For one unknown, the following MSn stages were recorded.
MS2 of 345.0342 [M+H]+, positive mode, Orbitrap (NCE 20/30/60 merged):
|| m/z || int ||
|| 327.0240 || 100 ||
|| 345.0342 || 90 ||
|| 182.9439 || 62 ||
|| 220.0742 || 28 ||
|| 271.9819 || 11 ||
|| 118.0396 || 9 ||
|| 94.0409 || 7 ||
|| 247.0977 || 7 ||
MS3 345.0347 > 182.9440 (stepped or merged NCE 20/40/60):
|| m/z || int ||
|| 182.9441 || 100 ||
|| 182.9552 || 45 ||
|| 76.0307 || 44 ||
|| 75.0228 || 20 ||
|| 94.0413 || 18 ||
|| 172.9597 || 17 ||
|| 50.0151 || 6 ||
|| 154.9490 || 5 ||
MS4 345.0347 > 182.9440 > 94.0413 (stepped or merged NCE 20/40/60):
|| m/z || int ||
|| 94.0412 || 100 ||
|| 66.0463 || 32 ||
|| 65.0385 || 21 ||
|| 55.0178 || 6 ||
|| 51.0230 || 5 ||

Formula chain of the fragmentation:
C15H14BrN4O+ -(C8H10N4)-> C7H4BrO+
1. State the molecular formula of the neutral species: C15H13BrN4O
2. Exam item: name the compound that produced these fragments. 2-BROMO-N-{2-ETHYL-[1,2,4]TRIAZOLO[1,5-A]PYRIDIN-8-YL}BENZAMIDE
3. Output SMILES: c1(CC)nc2c(NC(=O)c3ccccc3Br)cccn2n1
